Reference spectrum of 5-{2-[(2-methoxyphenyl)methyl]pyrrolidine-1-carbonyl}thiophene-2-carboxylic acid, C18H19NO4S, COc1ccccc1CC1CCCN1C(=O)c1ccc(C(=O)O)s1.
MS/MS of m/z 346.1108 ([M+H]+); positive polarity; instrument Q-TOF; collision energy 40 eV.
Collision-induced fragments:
<pre>
| 154.980 | 1000 | = C6H3O3S+
| 121.065 | 241 | = C8H9O+
| 91.055 | 199 | = C7H7+
| 110.990 | 96 | = C5H3OS+
| 156.977 | 55 |
| 93.070 | 39 | = C7H9+
| 175.112 | 35 | = C12H15O+
</pre>
CCS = 179.0
